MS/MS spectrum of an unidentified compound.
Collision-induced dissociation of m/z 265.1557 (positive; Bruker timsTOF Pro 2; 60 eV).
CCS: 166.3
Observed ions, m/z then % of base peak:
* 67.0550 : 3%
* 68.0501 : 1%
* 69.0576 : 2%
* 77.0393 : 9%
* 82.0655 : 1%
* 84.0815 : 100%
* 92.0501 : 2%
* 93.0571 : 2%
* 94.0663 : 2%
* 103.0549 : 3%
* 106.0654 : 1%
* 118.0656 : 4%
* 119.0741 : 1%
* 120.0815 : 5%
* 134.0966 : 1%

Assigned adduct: [M+H]+. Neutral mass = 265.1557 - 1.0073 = 264.1484 Da.
Candidate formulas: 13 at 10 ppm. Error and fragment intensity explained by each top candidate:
C14H20N2O3 +3.9 ppm, 100%
C12H17FN6 -5.5 ppm, 100%
C8H21N6O2P +7.8 ppm, 82%
C7H17FN8O2 +9.7 ppm, 91%
Tie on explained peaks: C14H20N2O3 vs C12H17FN6. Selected C14H20N2O3 at +3.9 ppm, RDBE 6.
Annotated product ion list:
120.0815 C8H10N+, loss of C6H11NO3
118.0656 C8H8N+, loss of C6H13NO3
84.0815 C5H10N+, loss of C9H11NO3
77.0393 C6H5+, loss of C8H16N2O3; phenyl
Cleaved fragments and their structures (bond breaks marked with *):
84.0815 *C(C)NC(*)CC
77.0393 *c1ccccc1
Compound: methyl 2-{[1-(phenylcarbamoyl)ethyl]amino}butanoate. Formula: C14H20N2O3. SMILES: CCC(NC(C)C(=O)Nc1ccccc1)C(=O)OC.
